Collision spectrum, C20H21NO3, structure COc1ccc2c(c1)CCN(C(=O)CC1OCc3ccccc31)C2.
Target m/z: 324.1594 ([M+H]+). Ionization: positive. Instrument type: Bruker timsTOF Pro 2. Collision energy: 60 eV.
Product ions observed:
91.0547:999 C7H7+, 119.0495:527 C8H7O+, 135.0808:102 C9H11O+, 147.0699:85 C9H9NO+, 175.0632:56 C10H9NO2+, 115.0549:45 C9H7+, 146.0608:43 C9H8NO+, 105.0701:36 C8H9+, 172.0763:28 C11H10NO+, 65.0394:25 C5H5+, 117.0704:25 C9H9+, 117.0576:23 C8H7N+, 103.0547:21 C8H7+
CCS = 178.4
